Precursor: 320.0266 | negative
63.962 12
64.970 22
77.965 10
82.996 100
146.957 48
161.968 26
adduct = [M+HCOO]-
formula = C10H13NO4S2
fragments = 161.968 C4H4NO2S2-; 146.957 C4H3O2S2-; 82.996 C4H3S-; 64.970 HO2S-; 63.962 O2S-
rdbe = 5
smiles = O=C(O)C1CCN(S(=O)(=O)c2cccs2)CC1
instrument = Orbitrap ID-X
collision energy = NCE 60
